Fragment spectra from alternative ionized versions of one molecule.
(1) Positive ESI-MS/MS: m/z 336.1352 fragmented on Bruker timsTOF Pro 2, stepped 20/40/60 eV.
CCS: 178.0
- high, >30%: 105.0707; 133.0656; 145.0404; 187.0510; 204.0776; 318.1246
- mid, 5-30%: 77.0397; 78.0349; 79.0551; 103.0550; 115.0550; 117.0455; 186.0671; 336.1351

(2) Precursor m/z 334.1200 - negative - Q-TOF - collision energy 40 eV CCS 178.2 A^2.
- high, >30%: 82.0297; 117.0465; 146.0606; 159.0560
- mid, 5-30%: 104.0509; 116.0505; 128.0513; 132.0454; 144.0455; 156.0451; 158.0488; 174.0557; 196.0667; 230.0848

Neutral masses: 335.1279 from 336.1352 as [M+H]+, 335.1273 from 334.1200 as [M-H]-.
Formula: C19H17N3O3
Fragments: from the [M+H]+ precursor, 318.1246 C19H16N3O2+; 204.0776 C10H10N3O2+; 187.0510 C10H7N2O2+; 145.0404 C8H5N2O+; 133.0656 C9H9O+
Smiles: c1cccc2c1C(NC(=O)c1c(-c3ccccn3)noc1C)C(O)C2
